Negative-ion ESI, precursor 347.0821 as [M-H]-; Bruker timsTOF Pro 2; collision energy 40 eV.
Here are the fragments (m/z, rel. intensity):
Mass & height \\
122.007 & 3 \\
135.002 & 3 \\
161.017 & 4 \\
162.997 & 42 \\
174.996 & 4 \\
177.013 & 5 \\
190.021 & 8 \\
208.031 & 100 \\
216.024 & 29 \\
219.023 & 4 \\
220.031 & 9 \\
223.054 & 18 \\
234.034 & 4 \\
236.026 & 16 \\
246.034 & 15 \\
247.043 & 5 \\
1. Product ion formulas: 223.054 C10H11N2O2S-, 216.024 C10H6N3OS-, 208.031 C9H8N2O2S-
2. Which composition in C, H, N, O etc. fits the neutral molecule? C15H16N4O4S
3. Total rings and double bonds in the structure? 10
4. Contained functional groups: amide; methoxy; thiophene; pyrimidine
5. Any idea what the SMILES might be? c12c(OC)nc(COC)nc1sc(C(=O)Nc1conc1C)c2C
